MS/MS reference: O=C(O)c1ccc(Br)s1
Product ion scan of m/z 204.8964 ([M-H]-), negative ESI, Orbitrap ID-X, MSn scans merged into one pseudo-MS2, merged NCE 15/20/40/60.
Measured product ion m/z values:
78.9186 100
80.9802 19
160.9063 46
